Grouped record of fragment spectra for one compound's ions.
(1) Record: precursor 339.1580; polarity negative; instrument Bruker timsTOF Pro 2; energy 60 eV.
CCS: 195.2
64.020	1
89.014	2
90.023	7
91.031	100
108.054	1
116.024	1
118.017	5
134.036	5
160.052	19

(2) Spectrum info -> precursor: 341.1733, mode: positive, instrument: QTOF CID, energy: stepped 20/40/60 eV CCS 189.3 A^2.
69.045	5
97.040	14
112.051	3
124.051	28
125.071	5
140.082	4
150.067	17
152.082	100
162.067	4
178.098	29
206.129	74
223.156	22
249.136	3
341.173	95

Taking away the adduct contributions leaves 340.1653 from 339.1580 as [M-H]-, 340.1660 from 341.1733 as [M+H]+.
1. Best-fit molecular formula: C17H20N6O2
2. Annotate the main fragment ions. from the [M+H]+ precursor, 223.156 C11H19N4O+; 206.129 C11H16N3O+; 178.098 C9H12N3O+; 152.082 C7H10N3O+; 124.051 C5H6N3O+
3. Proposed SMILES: c1cn(CC)c(=O)c(N2CCC(NC(=O)c3cc(C#N)c[nH]3)CC2)n1
4. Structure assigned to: 4-cyano-N-[1-(4-ethyl-3-oxo-3,4-dihydropyrazin-2-yl)piperidin-4-yl]-1H-pyrrole-2-carboxamide
